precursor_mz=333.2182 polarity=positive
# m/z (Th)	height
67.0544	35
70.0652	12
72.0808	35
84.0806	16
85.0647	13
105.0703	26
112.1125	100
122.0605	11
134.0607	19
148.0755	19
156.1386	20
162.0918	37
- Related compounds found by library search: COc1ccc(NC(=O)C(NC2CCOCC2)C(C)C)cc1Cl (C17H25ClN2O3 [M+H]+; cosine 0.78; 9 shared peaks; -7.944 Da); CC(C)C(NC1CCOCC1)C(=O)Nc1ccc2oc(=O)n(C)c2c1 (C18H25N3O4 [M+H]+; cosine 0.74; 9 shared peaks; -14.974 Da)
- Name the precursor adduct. [M+H]+
- Give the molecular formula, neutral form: C19H28N2O3
- Top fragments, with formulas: 162.0918 C10H12NO+; 156.1386 C9H18NO+; 148.0755 C9H10NO+; 134.0607 C8H8NO+; 112.1125 C7H14N+; 105.0703 C8H9+; 72.0808 C4H10N+; 67.0544 C5H7+
- Canonical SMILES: CC(C)C(NC1CCOCC1)C(=O)Nc1ccc2c(c1)CCCO2
- Instrument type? Bruker timsTOF Pro 2
- CE: 60 eV
- Collision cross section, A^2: 191.2
